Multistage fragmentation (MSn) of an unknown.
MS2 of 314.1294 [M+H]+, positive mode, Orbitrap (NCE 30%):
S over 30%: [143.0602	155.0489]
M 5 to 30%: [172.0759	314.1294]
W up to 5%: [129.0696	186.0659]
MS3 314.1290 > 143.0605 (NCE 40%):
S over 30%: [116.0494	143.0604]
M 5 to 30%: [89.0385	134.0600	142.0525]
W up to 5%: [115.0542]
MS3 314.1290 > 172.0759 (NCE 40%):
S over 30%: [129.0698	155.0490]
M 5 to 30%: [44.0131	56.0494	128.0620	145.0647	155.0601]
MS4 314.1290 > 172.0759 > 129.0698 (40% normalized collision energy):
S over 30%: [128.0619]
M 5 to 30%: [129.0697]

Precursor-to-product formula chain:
C20H16N3O+ -(C11H9NO)-> C9H7N2+
C20H16N3O+ -(C9H6N2)-> C11H10NO+ -(CHNO)-> C10H9+
Formula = C20H15N3O
Smiles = O=C(NN=Cc1c[nH]c2ccccc12)c1cccc2ccccc12
Name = N'-(1H-indol-3-ylmethylene)-1-naphthohydrazide
